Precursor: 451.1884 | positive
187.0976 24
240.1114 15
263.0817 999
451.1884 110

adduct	[M+H]+
formula	C26H22N6O2
precursor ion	C26H23N6O2+
rdbe	19
smiles	N#Cc1cccnc1N1CCN(C(=O)c2cccc(Cc3n[nH]c(=O)c4ccccc34)c2)CC1
instrument	Orbitrap ID-X
collision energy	NCE 20
